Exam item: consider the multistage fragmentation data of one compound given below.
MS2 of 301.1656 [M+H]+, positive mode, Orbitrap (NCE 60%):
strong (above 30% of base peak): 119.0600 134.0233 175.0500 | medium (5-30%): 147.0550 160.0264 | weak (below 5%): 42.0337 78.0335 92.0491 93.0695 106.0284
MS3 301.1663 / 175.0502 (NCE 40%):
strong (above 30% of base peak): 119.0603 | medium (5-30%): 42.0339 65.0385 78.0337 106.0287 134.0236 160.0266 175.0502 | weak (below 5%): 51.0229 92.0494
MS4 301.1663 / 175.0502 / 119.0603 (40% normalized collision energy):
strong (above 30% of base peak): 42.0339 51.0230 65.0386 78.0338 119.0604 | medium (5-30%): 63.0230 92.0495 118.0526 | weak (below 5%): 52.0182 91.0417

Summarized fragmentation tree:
C16H21N4O2+, minus C7H14N2 gives C9H7N2O2+, minus C2O2 gives C7H7N2+
Which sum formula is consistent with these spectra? C16H20N4O2
What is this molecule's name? 2-[3-(1-methyl-1H-pyrazol-4-yl)furan-2-carbonyl]-octahydrocyclopenta[c]pyrrol-3a-amine
SMILES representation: Cn1cc(-c2ccoc2C(=O)N2CC3CCCC3(N)C2)cn1
